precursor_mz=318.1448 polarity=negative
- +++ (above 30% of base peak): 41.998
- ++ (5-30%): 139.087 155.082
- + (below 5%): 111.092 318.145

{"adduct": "[M-H]-", "neutral_mass": "319.1532", "formula": "C16H21N3O4", "diagnostic_ions": "41.998 = cyanate", "rdbe": "8", "smiles": "CCC(CC)C(=O)Nc1nonc1-c1ccc(OC)c(OC)c1", "instrument": "Orbitrap ID-X", "collision_energy": "30% (normalized)"}
